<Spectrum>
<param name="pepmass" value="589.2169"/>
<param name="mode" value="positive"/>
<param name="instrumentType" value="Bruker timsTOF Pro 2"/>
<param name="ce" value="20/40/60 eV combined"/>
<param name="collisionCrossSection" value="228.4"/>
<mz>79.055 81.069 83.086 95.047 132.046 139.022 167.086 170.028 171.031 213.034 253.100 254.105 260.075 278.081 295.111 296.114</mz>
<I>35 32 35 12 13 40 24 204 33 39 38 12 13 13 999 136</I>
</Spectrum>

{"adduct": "[2M+H]+", "formula": "C14H18N2O3S", "fragments": "295.111 C14H19N2O3S+; 253.100 C12H17N2O2S+; 170.028 C7H8NO2S+; 139.022 C7H7OS+; 79.055 C6H7+", "smiles": "NS(=O)(=O)c1cccc(CNC(=O)CC2C=CCC2)c1"}
